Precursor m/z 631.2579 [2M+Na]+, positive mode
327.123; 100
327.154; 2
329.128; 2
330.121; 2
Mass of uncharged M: 304.1336
Formula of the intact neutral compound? C15H17FN4O2
MS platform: Bruker timsTOF Pro 2
Which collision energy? 20/40/60 eV combined
Collision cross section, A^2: 234.3
